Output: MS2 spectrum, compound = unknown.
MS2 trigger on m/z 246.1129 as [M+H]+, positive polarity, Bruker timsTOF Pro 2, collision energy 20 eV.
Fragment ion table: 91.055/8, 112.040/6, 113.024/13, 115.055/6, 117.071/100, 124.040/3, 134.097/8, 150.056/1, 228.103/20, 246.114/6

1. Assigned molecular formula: C14H15NO3
2. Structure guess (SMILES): c1ccc2c(c1)C(CNC(=O)C1CC1C(=O)O)C2
